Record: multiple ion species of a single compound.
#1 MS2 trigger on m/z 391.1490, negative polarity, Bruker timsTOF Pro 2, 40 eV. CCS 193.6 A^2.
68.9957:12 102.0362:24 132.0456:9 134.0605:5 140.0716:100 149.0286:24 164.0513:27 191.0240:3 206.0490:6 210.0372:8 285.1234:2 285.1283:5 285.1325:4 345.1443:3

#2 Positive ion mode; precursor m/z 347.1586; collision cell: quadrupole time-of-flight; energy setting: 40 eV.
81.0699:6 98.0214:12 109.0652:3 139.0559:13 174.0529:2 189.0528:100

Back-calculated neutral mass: 346.1508 from 391.1490 as [M+HCOO]-; 346.1513 from 347.1586 as [M+H]+.
{"formula": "C16H21F3N2O3", "fragments": "from the [M+H]+ precursor, 189.0528 C9H8F3O+; 98.0214 C2H3F3N+; 81.0699 C6H9+", "name": "1-[(1r,4r)-4-hydroxycyclohexyl]-3-[2,2,2-trifluoro-1-(4-methoxyphenyl)ethyl]urea", "smiles": "COc1ccc(C(NC(=O)NC2CCC(O)CC2)C(F)(F)F)cc1"}
